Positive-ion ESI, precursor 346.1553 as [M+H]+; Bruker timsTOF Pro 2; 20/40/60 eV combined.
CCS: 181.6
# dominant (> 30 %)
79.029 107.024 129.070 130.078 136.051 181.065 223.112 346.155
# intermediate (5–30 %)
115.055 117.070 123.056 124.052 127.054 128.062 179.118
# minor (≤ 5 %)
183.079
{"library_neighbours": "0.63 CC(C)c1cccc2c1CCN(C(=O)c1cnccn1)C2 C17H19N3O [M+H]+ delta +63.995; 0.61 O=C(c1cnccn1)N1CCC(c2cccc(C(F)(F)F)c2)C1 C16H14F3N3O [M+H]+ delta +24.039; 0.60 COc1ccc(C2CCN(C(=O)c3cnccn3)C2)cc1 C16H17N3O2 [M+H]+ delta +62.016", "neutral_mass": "345.1477", "candidate_formulas": "C12H21FN7O2P (+0.5 ppm), C21H19N3O2 (+0.9 ppm), C15H30Cl2FNS (+5.8 ppm), C14H24N3O5P (+7.7 ppm); 59 CHNOPSFCl formulas within 10 ppm", "formula": "C21H19N3O2", "groups": "amide, benzene ring, pyrrolidine", "smiles": "O=C(c1cnccn1)N1CCC(c2cccc(Oc3ccccc3)c2)C1"}
